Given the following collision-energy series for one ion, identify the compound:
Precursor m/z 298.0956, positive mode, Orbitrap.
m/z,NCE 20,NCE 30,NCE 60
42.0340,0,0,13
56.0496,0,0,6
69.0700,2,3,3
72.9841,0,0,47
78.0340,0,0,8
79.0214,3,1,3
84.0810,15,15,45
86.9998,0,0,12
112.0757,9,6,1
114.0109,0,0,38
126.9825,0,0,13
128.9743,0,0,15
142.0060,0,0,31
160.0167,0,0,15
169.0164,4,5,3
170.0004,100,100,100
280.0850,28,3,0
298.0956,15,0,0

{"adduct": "[M+H]+", "formula": "C13H16ClN3O3", "smiles": "COc1ncc(C(=O)NC2CCCCNC2=O)cc1Cl"}
